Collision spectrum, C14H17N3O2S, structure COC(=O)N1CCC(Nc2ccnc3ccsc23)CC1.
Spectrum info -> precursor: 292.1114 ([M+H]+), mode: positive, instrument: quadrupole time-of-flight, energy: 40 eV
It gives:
151.0333	100	C7H7N2S+
142.0870	34	C7H12NO2+
70.0652	25	C4H8N+
292.1113	13	C14H18N3O2S+
163.0327	11	C8H7N2S+
177.0130	10
82.0650	10	C5H8N+
110.0605	7	C6H8NO+
